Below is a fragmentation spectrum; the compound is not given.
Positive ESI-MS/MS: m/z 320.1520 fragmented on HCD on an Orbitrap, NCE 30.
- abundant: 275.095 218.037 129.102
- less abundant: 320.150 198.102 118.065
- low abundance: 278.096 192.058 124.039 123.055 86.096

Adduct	[M+H]+
Formula	C17H22ClN3O
Smiles	CN(C)CCCNC(=O)c1cc(-c2ccc(Cl)cc2)cn1C
